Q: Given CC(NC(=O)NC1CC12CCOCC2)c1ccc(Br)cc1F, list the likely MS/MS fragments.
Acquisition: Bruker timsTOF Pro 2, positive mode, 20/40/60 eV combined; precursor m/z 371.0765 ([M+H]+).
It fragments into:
(128.1074, 100) <C7H14NO+>,(111.0808, 68) <C7H11O+>
(371.0782, 29) <C16H21BrFN2O2+>,(122.0530, 28) <C8H7F+>
(200.9716, 28) <C8H7BrF+>,(81.0702, 10) <C6H9+>
(93.0703, 9) <C7H9+>,(110.0968, 9) <C7H12N+>
Ion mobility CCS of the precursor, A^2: 175.1
